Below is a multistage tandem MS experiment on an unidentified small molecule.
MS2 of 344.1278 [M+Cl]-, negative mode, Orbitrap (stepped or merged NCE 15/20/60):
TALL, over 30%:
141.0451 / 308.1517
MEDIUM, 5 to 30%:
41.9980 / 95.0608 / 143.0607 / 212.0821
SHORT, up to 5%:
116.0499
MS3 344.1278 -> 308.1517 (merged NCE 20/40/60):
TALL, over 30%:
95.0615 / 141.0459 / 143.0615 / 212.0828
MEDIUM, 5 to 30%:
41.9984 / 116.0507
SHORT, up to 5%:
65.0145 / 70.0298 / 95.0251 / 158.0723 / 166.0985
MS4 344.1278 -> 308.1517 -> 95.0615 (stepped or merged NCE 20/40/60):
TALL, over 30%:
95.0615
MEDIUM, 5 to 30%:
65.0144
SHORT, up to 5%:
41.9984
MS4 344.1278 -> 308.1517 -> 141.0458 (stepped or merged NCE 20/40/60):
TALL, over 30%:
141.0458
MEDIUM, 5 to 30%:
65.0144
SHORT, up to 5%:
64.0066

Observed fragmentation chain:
C17H19ClN5O- -(ClH)-> C17H18N5O- -(C12H11N3O)-> C5H7N2-
C17H19ClN5O- -(ClH)-> C17H18N5O- -(C8H13N3O)-> C9H5N2-
formula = C17H19N5O
smiles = Cc1cc(C)n(CCC(=O)NN=Cc2c[nH]c3ccccc23)n1
name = 3-(3,5-dimethyl-1H-pyrazol-1-yl)-N'-(1H-indol-3-ylmethylene)propanohydrazide
